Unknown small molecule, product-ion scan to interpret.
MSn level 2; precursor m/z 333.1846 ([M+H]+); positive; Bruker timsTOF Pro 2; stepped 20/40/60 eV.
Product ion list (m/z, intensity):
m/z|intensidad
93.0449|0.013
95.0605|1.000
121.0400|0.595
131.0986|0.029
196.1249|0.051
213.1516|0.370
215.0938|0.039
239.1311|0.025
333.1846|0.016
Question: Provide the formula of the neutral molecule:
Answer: C16H21FN6O
Question: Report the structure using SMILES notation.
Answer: Cn1cc(CN2CC(F)CC2CNC(=O)Nc2ccncc2)cn1
